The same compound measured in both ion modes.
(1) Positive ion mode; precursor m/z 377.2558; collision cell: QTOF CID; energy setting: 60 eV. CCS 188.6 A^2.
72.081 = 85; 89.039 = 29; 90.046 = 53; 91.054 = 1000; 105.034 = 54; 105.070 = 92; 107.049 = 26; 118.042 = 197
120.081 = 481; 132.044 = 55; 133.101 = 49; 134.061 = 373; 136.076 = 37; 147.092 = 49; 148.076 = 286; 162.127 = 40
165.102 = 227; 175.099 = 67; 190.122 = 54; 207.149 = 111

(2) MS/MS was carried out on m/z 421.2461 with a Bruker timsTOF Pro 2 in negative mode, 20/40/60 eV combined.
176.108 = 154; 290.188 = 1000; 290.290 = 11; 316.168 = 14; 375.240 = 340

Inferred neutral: 376.2485 from 377.2558 as [M+H]+, 376.2479 from 421.2461 as [M+HCOO]-
Question: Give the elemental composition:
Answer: C20H32N4O3
Question: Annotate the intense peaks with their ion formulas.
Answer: from the [M+HCOO]- precursor, 375.240 C20H31N4O3-, 290.188 C16H24N3O2-, 176.108 C11H14NO-
Question: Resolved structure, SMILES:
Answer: CCCNC(=O)NC(C)(C)C(=O)NCc1ccc(C(=O)N(C)C(C)C)cc1
